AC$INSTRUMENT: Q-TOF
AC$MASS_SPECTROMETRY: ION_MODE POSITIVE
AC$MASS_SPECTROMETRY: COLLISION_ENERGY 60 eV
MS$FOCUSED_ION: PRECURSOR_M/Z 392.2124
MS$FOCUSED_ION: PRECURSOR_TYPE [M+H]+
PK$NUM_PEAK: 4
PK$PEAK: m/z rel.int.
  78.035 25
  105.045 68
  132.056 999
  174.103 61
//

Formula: C19H29N5O2S
Smiles: CC(C)n1ncc2cc(CN3CCC(N4CCS(=O)(=O)CC4)CC3)cnc21
Name: 4-(1-{[1-(propan-2-yl)-1H-pyrazolo[3,4-b]pyridin-5-yl]methyl}piperidin-4-yl)-1lambda6-thiomorpholine-1,1-dione
